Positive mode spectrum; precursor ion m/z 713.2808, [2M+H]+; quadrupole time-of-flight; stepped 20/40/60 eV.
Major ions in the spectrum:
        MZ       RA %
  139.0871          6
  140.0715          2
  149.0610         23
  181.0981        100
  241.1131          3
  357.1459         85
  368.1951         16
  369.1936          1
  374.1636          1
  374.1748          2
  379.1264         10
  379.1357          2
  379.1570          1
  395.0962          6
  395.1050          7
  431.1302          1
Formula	C19H20N2O5
Name	2-(2,3-dihydro-1,4-benzodioxin-6-yl)-N-(5-acetamido-2-methoxyphenyl)acetamide
Smiles	COc1ccc(NC(C)=O)cc1NC(=O)Cc1ccc2c(c1)OCCO2
